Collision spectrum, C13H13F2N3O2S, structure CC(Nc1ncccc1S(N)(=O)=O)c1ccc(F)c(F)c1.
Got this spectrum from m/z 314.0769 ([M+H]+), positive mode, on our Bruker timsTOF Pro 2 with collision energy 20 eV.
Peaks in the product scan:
Tall [above 30% of base peak]: 141.052 174.034 314.078 | Medium [5-30%]: 93.045 157.007 294.071 | Short [below 5%]: 176.029 200.050
